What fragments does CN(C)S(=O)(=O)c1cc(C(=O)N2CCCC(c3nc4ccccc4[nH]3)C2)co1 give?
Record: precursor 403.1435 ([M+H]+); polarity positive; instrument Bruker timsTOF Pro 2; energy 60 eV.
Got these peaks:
82.0666, 76% <C5H8N+>
110.0613, 28% <C6H8NO+>
145.0772, 33% <C9H9N2+>
169.0771, 65% <C11H9N2+>
170.0849, 96%
185.1085, 100% <C12H13N2+>
202.0182, 60% <C7H8NO4S+>
CCS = 201.4
